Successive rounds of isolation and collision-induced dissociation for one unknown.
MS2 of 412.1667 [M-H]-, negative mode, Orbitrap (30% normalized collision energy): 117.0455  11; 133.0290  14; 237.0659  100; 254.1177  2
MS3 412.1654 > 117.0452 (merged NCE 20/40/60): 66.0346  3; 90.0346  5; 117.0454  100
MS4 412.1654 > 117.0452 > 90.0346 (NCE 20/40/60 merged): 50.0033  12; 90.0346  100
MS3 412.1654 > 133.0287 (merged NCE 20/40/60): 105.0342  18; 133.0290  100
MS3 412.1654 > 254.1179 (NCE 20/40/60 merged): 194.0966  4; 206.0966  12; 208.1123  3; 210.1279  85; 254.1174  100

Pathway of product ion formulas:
C25H22N3O3- -(C18H17NO3)-> C7H5N2- -(CHN)-> C6H4N-
C25H22N3O3- -(C17H17N3O)-> C8H5O2-
C25H22N3O3- -(C9H6N2O)-> C16H16NO2-
Predicted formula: C25H23N3O3. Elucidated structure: CCc1cccc(C)c1NC(=O)COc1ccccc1C(=O)Nc1ccc(C#N)cc1.
